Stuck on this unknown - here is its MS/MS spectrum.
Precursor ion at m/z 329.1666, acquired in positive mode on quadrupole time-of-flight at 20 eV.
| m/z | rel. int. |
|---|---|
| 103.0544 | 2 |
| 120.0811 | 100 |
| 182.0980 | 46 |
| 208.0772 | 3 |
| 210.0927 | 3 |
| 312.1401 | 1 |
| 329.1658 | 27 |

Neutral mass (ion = [M+H]+): 329.1666 - 1.0073 = 328.1593 Da.
Q: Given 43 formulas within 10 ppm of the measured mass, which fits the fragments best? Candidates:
C12H21FN8S -0.2 ppm, 100%
C19H21FN2O2 +1.9 ppm, 100%
C11H20N8O4 -4.4 ppm, 100%
C22H20N2O +5.4 ppm, 100%
Candidates C19H21FN2O2 and C11H20N8O4 share identical fragment coverage; final call C19H21FN2O2 (+1.9 ppm, RDBE 10).
MS2 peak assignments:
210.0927 C11H13FNO2+, loss of C8H9N
208.0772 C11H11FNO2+, loss of C8H11N
182.0980 C10H13FNO+, loss of C9H9NO
120.0811 C8H10N+, loss of C11H12FNO2; phenylalanine immonium
Fragments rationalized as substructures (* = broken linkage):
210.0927 *C(=O)N1CCOC(c2cccc(F)c2)C1
208.0772 *C(=O)N1CCOC(c2cccc(F)c2)C1
182.0980 *N1CCOC(c2cccc(F)c2)C1
120.0811 *C(N)Cc1ccccc1
Final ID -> NC(Cc1ccccc1)C(=O)N1CCOC(c2cccc(F)c2)C1 | C19H21FN2O2
